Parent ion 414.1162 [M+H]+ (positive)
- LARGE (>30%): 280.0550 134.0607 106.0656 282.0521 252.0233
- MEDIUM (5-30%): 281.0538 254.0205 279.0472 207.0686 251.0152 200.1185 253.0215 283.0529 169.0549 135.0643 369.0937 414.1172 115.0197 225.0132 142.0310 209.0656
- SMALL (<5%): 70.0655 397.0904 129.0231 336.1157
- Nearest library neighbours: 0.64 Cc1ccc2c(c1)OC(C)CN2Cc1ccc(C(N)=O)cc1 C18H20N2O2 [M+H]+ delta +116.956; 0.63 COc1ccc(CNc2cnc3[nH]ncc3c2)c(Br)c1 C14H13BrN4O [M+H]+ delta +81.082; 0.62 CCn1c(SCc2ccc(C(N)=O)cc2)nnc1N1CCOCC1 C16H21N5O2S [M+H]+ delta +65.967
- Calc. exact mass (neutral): 413.1077
- State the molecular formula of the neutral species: C20H20ClN5OS
- Major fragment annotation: 279.0472 C12H12ClN4S+, 134.0607 C8H8NO+, 106.0656 C7H8N+
- Motif-indicating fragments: 70.0655 = pyrrolinium (proline/pyrrolidine immonium)
- Candidate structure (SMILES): NC(=O)c1ccc(CSc2nnc(N3CCCC3)n2-c2cccc(Cl)c2)cc1
- Instrument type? Bruker timsTOF Pro 2
- Energy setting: 40 eV
- CCS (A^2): 191.5
